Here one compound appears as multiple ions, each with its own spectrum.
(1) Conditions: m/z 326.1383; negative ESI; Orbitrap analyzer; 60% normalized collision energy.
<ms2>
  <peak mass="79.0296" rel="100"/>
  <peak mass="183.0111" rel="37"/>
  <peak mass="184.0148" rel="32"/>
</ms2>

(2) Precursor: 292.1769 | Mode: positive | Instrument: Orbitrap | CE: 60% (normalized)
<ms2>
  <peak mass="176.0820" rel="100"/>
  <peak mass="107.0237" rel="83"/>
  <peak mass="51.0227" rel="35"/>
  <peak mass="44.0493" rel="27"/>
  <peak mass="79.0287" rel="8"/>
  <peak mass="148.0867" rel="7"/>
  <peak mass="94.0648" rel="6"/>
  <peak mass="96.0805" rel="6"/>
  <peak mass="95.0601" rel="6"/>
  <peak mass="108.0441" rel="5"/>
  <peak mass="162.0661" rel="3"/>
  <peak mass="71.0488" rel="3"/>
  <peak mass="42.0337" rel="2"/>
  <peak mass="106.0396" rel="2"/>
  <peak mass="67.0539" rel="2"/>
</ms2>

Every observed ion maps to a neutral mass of 291.1689 from 326.1383 as [M+Cl]-; 291.1696 from 292.1769 as [M+H]+.
formula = C14H21N5O2
fragments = from the [M+H]+ precursor, 176.0820 C9H10N3O+; 107.0237 C5H3N2O+; 79.0287 C4H3N2+; 51.0227 C4H3+; 44.0493 C2H6N+
smiles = c1(C(=O)NC2CCN(CC(=O)N(C)C)CC2)ccnnc1
